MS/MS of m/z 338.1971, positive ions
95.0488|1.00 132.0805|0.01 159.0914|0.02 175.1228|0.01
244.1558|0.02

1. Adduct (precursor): [M+H]+
2. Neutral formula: C19H23N5O
3. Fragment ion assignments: 95.0488 C6H7O+
4. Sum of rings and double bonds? 11
5. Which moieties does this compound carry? tertiary amine; aniline nitrogen; benzene ring; piperazine; furan
6. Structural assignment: Cc1ccc(Cn2cc(CN3CCN(c4ccccc4)CC3)nn2)o1
7. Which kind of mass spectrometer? Orbitrap ID-X
8. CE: NCE 30
